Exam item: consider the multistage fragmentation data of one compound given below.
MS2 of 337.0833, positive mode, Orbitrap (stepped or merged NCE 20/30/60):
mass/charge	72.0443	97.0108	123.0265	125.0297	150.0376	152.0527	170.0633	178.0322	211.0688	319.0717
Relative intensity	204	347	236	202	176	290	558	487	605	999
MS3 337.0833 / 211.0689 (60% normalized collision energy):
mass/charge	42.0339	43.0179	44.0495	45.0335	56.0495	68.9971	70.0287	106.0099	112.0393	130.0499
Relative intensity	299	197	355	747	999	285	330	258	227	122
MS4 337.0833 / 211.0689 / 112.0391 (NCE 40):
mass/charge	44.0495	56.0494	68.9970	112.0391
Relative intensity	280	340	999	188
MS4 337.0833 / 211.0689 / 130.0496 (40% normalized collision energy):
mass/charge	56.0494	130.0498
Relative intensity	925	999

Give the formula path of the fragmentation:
C13H16F3N2O3S+, minus C6H6OS gives C7H10F3N2O2+, minus C2H4F3N gives C5H6NO2+
ADDUCT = [M+H]+
FORMULA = C13H15F3N2O3S
NAME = 3-oxo-3-[2-(thiophen-2-yl)morpholin-4-yl]-N-(2,2,2-trifluoroethyl)propanamide
SMILES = N(CC(F)(F)F)C(=O)CC(=O)N1CCOC(c2cccs2)C1
